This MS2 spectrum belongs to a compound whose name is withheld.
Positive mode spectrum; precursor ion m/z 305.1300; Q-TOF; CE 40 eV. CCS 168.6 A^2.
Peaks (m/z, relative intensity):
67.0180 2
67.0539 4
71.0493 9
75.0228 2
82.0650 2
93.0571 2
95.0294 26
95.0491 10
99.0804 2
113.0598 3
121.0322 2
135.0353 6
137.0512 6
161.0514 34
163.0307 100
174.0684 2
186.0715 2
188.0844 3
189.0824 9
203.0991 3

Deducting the [M+H]+ adduct from the precursor gives 305.1300 - 1.0073 = 304.1227 Da.
Note: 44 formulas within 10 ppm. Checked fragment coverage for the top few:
C17H21O3P -0.4 ppm, 85%
C16H17FN2O3 +1.3 ppm, 100%
C10H18FN6O2P +4.7 ppm, 100%
C7H22FN6O2PS -6.4 ppm, 77%
Coverage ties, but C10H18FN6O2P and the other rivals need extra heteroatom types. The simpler C16H17FN2O3 is right (+1.3 ppm; RDBE 9).
Can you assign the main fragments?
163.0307 C8H4FN2O+, loss of C8H14O2
161.0514 C9H6FN2+, loss of C7H12O3
95.0491 C6H7O+, loss of C10H11FN2O2
95.0294 C6H4F+, loss of C10H14N2O3
71.0493 C4H7O+, loss of C12H11FN2O2
Answer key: ethyl 1-{[3-(3-fluorophenyl)-1,2,4-oxadiazol-5-yl]methyl}cyclobutane-1-carboxylate (C16H17FN2O3); SMILES C(c1nc(-c2cccc(F)c2)no1)C1(C(=O)OCC)CCC1
